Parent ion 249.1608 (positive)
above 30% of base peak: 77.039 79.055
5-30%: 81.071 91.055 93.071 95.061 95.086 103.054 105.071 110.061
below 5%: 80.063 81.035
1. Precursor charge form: [M+H]+
2. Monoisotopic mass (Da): 248.1525
3. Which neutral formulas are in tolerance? C11H21FN2O3 (-0.4 ppm), C7H20N8S (+1.5 ppm), C12H25O3P (-2.4 ppm), C14H20N2O2 (+4.2 ppm), C9H21ClN6 (+7.7 ppm); 7 CHNOPSFCl formulas within 10 ppm
4. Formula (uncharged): C14H20N2O2
5. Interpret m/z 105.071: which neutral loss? C6H12N2O2
6. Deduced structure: CCc1onc(C)c1NC(=O)C1CC12CCCC2
7. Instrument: Bruker timsTOF Pro 2
8. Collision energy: 60 eV
9. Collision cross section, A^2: 164.2
